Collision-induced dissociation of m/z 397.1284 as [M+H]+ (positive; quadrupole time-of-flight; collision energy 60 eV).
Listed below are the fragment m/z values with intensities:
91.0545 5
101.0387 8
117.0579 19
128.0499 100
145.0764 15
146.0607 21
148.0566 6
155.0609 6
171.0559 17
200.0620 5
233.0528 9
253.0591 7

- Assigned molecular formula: C21H15F3N4O
- Note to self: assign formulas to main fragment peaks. 171.0559 C10H7N2O+; 145.0764 C9H9N2+; 128.0499 C9H6N+
- Contained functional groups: amide, benzene ring, pyridine, pyrazole, trifluoromethyl
- Identify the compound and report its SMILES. Cc1ccccc1-n1ncc(C(=O)Nc2ccc3ncccc3c2)c1C(F)(F)F
